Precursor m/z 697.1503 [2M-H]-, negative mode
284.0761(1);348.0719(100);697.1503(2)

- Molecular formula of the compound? C14H17F2NO5S
- What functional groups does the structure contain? carboxylic acid, sulfonamide, benzene ring, morpholine, aryl fluoride
- SMILES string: Cc1cc(F)c(S(=O)(=O)N2CC(C)(C)OCC2C(=O)O)cc1F
- Which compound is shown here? 4-(2,5-difluoro-4-methylbenzenesulfonyl)-6,6-dimethylmorpholine-3-carboxylic acid
- MS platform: Bruker timsTOF Pro 2
- Which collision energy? 20 eV
- CCS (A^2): 232.4
